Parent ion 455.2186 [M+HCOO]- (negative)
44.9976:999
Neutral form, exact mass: 410.2206. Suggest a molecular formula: C24H30N2O4. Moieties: amide; carbamate; benzene ring; piperidine. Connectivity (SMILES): CCCCOc1ccc(C(=O)NCC2CCN(C(=O)Oc3ccccc3)CC2)cc1. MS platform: Orbitrap ID-X. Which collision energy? NCE 20.
